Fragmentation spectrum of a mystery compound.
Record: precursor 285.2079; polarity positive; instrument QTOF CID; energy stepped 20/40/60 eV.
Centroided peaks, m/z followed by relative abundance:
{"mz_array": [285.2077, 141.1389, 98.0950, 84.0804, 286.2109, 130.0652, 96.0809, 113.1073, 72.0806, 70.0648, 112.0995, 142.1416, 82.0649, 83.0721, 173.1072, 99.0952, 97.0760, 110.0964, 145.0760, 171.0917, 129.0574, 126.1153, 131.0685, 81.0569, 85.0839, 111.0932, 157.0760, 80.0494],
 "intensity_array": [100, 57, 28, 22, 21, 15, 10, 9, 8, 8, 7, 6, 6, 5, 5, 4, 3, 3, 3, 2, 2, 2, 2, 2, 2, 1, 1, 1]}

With [M+H]+ as the ion type, we get M = 285.2079 - 1.0073 = 284.2006.
The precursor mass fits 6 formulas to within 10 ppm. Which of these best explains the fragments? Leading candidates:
C17H24N4 +1.9 ppm, 70%
C14H25FN4O -2.2 ppm, 59%
C7H22F2N10 +3.3 ppm, 28%
C16H29ClN2 -4.6 ppm, 58%
C17H24N4 accounts for the largest share of fragment intensity and is selected (+1.9 ppm, RDBE 8).
What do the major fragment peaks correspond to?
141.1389 C8H17N2+, loss of C9H8N2
130.0652 C9H8N+, loss of C8H17N3
113.1073 C6H13N2+, loss of C11H12N2
112.0995 C6H12N2+, loss of C11H13N2
98.0950 C6H12N+, loss of C11H13N3
96.0809 C6H10N+, loss of C11H15N3
84.0804 C5H10N+, loss of C12H15N3
72.0806 C4H10N+, loss of C13H15N3
70.0648 C4H8N+, loss of C13H17N3
Substructures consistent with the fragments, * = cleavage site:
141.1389 *C(C)C1CN(C)CCN1C
130.0652 *c1ccnc2ccccc12
113.1073 *C1CN(C)CCN1C
112.0995 *C1CN(C)CCN1C
Taken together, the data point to CC(Nc1ccnc2ccccc12)C1CN(C)CCN1C (C17H24N4).
